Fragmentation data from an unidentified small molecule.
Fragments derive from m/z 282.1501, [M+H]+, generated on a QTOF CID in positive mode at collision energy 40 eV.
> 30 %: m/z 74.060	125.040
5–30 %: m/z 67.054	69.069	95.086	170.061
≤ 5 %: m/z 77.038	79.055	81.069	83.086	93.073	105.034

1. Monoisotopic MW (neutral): 281.1427
2. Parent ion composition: C15H21FNO3+
3. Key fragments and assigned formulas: 170.061 C8H9FNO2+, 125.040 C7H6FO+, 95.086 C7H11+, 74.060 C3H8NO+, 69.069 C5H9+
4. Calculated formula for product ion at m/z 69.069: C5H9+
5. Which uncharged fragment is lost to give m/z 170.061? C7H12O
6. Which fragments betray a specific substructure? 77.038 = phenyl
7. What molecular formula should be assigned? C15H20FNO3
8. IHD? 6
9. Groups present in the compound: amide; phenol; benzene ring; aryl fluoride
10. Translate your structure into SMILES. CC1(C)CC(NC(=O)Cc2ccc(O)c(F)c2)CCO1
